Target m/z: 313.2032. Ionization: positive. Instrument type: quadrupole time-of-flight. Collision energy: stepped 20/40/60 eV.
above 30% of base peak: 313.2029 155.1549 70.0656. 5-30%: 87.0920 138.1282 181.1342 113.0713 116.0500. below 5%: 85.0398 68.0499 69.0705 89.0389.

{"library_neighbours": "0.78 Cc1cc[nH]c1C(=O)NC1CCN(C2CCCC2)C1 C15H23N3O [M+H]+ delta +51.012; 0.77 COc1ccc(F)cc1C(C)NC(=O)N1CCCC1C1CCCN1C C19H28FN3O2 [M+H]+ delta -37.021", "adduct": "[M+H]+", "neutral_mass": "312.1950", "formula": "C18H24N4O", "diagnostic_ions": "70.0656 = pyrrolinium (proline/pyrrolidine immonium)", "smiles": "N#Cc1cccc(CNC(=O)NC2CCN(C3CCCC3)C2)c1"}
